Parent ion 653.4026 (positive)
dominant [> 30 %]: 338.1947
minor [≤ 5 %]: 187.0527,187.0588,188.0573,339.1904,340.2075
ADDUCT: [2M+Na]+
NEUTRAL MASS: 315.2059
FORMULA: C17H25N5O
FRAGMENTS: 338.1947 C17H25N5NaO+, 187.0588 C7H8N4NaO+
SMILES: O=C(NCCNc1ncccn1)N1CC2CC3CC(C2)CC1C3
INSTRUMENT: Bruker timsTOF Pro 2
COLLISION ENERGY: 60 eV
CCS: 252.7
